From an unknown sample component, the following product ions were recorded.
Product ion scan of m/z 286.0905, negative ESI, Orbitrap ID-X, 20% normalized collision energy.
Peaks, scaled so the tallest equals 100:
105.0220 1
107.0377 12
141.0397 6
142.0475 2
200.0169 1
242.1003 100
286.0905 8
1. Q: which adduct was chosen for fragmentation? [M-H]-
2. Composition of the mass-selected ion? C13H14F2NO4-
3. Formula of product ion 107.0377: C6H5NO-
4. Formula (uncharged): C13H15F2NO4
5. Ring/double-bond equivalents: 6
6. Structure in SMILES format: O=C(Nc1ccc(C(F)(F)C(=O)O)cc1)OC(C)(C)C
